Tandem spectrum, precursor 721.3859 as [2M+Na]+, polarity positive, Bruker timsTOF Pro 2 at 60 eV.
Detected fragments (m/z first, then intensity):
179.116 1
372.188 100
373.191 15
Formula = C16H26F3N3O2
Smiles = C(F)(F)(F)C1CCCC(NC(=O)N2CCCN(CCC)C(=O)C2)C1
